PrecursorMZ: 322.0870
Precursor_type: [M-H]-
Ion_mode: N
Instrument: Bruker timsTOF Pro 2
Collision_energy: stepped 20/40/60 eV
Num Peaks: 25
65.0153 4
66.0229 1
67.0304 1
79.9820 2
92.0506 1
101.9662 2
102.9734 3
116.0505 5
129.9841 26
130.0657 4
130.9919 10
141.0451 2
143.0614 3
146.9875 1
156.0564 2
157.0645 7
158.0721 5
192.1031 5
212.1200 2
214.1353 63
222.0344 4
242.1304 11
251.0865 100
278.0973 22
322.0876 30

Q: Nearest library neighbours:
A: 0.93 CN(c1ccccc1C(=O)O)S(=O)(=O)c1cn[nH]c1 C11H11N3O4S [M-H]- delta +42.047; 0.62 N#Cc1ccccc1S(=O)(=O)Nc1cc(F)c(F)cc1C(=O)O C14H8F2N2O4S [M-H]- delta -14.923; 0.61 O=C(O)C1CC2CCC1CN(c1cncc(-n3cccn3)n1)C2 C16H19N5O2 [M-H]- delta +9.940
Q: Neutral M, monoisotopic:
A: 323.0940
Q: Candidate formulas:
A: C14H17N3O4S (+0.9 ppm), C17H13F4NO (+2.9 ppm), C15H13N7S (-3.2 ppm), C15H18FN3S2 (+5.1 ppm), C11H21N3O4S2 (-9.5 ppm); 64 CHNOPSFCl formulas within 10 ppm
Q: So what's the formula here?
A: C14H17N3O4S
Q: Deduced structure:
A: CCCCN(c1ccccc1C(=O)O)S(=O)(=O)c1cn[nH]c1
